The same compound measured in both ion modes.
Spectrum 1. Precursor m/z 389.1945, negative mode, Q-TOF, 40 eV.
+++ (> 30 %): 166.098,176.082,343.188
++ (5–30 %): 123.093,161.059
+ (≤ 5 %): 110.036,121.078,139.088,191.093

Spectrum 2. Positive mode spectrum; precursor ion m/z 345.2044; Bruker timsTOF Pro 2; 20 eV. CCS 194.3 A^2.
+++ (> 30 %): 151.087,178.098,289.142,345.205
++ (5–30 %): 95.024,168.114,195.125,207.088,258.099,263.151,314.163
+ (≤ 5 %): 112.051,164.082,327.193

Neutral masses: 344.1963 from 389.1945 as [M+HCOO]-, 344.1971 from 345.2044 as [M+H]+.
{"formula": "C17H24N6O2", "fragments": "from the [M+HCOO]- precursor, 343.188 C17H23N6O2-; 176.082 C9H10N3O-; 166.098 C8H12N3O-; 123.093 C7H11N2-; 110.036 C4H4N3O-", "smiles": "CN1C(=O)CC(NC(=O)c2cnn(C(C)(C)C)c2)C1c1ccnn1C"}
